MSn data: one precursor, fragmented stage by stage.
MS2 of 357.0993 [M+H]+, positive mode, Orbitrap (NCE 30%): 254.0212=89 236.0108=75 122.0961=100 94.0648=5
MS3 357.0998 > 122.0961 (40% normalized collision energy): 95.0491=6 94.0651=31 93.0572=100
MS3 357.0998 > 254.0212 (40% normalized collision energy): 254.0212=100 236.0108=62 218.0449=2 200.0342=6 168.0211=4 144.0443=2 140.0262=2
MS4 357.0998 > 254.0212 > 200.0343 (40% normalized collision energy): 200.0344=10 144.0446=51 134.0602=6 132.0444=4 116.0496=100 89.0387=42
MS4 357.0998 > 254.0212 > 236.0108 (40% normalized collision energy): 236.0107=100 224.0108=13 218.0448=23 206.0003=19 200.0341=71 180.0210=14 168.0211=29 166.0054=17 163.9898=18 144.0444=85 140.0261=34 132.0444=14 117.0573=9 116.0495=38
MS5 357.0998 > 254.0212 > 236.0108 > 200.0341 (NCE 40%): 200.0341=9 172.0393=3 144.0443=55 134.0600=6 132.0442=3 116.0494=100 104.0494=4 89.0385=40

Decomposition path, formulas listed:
C19H18ClN2O3+ -(C11H6ClNO3)-> C8H12N+
1. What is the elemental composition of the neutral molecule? C19H17ClN2O3
2. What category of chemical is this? Benzenoids > Benzene and substituted derivatives > Anilides
3. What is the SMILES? CCN(C(=O)c1c(O)c2c(Cl)cccc2n(C)c1=O)c1ccccc1
4. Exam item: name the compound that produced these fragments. Laquinimod
